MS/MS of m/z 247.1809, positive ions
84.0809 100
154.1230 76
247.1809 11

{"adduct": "[M+H]+", "formula": "C15H22N2O", "fragments": "154.1230 C9H16NO+; 84.0809 C5H10N+", "rdbe": "6", "smiles": "CCCC(=O)N1CCCC(Nc2ccccc2)C1", "instrument": "Bruker timsTOF Pro 2", "collision_energy": "20 eV", "ccs": "158.3"}
